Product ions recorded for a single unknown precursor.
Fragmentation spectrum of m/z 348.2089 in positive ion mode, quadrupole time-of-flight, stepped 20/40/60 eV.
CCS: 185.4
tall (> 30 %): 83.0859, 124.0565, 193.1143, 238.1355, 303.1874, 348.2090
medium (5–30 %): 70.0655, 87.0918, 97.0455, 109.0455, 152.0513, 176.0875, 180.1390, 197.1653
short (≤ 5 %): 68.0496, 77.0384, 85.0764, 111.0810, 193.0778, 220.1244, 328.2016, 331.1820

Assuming [M+H]+, subtracting the adduct gives 348.2089 - 1.0073 = 347.2016 Da for the neutral.
Within 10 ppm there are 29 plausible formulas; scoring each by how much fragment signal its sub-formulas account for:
C10H28F2N7O2P +1.7 ppm, 90%
C19H26FN3O2 +2.1 ppm, 100%
C12H23F2N9O +6.5 ppm, 86%
C17H25F4N3 +9.1 ppm, 75%
Formula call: C19H26FN3O2 | +2.1 ppm | RDBE 8
So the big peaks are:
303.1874 C18H24FN2O+, loss of formamide (or NH3 + CO) (CH3NO)
238.1355 C12H17FN3O+, loss of C7H10O
193.1143 C11H14FN2+, loss of C8H13NO2
124.0565 C7H7FN+, loss of C12H20N2O2
83.0859 C6H11+, loss of C13H16FN3O2
The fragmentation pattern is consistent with NC(=O)C(NC1CCN(C(=O)C2CCCCC2)C1)c1ccc(F)cc1, formula C19H26FN3O2.
